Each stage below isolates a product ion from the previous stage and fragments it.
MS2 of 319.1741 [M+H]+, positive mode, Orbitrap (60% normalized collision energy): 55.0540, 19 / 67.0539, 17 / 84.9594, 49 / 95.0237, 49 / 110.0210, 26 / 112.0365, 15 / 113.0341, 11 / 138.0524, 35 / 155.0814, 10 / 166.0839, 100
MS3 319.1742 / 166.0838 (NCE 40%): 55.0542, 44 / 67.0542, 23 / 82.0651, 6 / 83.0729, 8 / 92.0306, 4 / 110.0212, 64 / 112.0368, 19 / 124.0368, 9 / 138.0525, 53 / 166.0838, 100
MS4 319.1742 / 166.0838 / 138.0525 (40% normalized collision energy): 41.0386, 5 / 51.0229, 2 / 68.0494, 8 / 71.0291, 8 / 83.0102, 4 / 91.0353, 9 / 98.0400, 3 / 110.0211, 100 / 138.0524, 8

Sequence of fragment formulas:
C14H22F3N4O+, minus C7H11N3O gives C7H11F3N+, minus C2H4 gives C5H7F3N+
Question: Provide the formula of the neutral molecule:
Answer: C14H21F3N4O
Question: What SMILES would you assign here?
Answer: c1(C(=O)NC2CCCN(CC(F)(F)F)C2)ccn(C(C)C)n1
